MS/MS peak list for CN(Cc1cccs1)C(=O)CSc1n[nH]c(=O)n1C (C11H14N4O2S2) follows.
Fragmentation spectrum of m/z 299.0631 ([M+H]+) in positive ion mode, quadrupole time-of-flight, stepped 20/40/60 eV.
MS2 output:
+++ [> 30 %]: m/z 97.0118 [C5H5S+]
++ [5–30 %]: m/z 158.0391, 172.0182 [C5H6N3O2S+], 215.0603 [C7H11N4O2S+]
+ [≤ 5 %]: m/z 144.0232 [C4H6N3OS+], 299.0636 [C11H15N4O2S2+]
Collision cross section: 165.2
